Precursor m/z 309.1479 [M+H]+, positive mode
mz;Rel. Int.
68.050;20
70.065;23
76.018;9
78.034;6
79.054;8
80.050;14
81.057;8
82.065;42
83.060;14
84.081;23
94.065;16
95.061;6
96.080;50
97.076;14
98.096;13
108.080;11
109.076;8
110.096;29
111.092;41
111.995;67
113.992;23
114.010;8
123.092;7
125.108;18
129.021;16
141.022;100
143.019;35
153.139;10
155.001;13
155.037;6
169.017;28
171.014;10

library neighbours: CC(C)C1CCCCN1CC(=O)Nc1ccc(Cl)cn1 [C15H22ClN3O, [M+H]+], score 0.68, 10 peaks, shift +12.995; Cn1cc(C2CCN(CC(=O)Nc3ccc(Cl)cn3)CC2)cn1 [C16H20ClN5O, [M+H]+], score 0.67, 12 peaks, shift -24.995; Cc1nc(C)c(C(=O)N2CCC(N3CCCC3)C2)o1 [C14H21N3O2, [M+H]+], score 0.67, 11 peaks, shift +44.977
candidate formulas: C15H21ClN4O (+0.8 ppm), C11H22FN4O3P (-2.4 ppm), C8H18ClFN10 (+5.8 ppm), C16H16N6O (+6.7 ppm), C10H18F6N4 (-9.5 ppm); 36 CHNOPSFCl formulas within 10 ppm
formula: C15H21ClN4O
fragments: 141.022 C6H6ClN2+; 111.995 C5H3ClN+; 111.092 C6H11N2+; 96.080 C6H10N+; 82.065 C5H8N+
smiles: c1(NC(=O)CN2CCCN(C3CC3)CC2)ccc(Cl)cn1
instrument: Bruker timsTOF Pro 2
collision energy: 60 eV
ccs: 173.3
